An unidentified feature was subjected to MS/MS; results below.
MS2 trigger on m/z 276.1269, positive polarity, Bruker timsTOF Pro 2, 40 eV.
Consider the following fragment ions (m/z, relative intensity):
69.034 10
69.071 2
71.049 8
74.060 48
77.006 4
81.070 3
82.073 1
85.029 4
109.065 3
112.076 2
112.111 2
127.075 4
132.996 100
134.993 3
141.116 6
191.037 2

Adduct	[M+H]+
Formula	C12H21NO4S
Smiles	CC(C(=O)NC1CCCC1)S(=O)(=O)C1CCOC1
